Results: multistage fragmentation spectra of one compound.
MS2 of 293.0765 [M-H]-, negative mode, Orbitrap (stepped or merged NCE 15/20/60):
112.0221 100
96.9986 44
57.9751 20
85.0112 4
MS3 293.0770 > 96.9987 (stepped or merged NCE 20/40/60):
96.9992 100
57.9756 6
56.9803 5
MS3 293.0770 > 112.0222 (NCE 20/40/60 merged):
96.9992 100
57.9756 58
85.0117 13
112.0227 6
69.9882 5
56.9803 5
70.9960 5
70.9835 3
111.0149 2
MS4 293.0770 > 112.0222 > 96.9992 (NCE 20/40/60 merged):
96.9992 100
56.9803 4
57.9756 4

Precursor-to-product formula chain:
C14H14FN2O2S- -(C10H11FNO2)-> C4H3NS-
C14H14FN2O2S- -(C9H8FNO2)-> C5H6NS- -(CH3)-> C4H3NS-
Give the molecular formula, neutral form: C14H15FN2O2S. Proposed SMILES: Cc1ncc(CN(C)C(C(=O)O)c2ccccc2F)s1.
